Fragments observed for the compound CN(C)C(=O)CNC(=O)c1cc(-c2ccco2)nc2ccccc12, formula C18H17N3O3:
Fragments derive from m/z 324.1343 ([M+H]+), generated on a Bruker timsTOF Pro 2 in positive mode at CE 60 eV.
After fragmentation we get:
140.059 2
166.066 9
167.073 52
195.069 100
CCS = 179.8
